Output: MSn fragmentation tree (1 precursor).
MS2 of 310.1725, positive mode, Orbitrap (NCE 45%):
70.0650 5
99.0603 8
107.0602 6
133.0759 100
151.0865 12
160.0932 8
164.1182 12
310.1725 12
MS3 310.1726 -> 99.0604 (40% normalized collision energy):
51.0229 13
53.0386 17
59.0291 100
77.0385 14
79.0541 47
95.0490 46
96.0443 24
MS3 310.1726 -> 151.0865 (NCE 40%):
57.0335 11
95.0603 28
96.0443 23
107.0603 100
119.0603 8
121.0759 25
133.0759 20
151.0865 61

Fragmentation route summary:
C16H22F2N3O+ -(C10H14FN3O)-> C6H8F+
C16H22F2N3O+ -(C8H11F2N)-> C8H11N2O+
The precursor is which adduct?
[M+H]+
Assigned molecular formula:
C16H21F2N3O
Report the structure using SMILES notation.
CN(C(=O)C1CCC(F)(F)CC1)C1CN(c2ccccn2)C1
